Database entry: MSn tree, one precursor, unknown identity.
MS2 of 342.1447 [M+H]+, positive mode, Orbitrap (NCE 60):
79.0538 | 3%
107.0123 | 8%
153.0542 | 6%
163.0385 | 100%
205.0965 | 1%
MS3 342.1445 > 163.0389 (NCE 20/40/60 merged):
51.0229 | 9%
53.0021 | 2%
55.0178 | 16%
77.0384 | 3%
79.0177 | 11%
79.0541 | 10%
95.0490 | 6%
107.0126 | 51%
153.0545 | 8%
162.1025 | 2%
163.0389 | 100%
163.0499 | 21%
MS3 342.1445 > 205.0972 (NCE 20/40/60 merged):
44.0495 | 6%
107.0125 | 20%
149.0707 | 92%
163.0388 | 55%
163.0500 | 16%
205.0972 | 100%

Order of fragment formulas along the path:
C18H20N3O4+ -(C9H13N3O)-> C9H7O3+
C18H20N3O4+ -(C7H7NO2)-> C11H13N2O2+
Q: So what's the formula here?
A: C18H19N3O4
Q: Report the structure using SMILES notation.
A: C(CNC(=O)c1ccc2c(c1)OCCO2)NC(=O)c1ccc(C)nc1
Q: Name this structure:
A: N-{2-[(2,3-dihydro-1,4-benzodioxin-6-ylcarbonyl)amino]ethyl}-6-methylpyridine-3-carboxamide
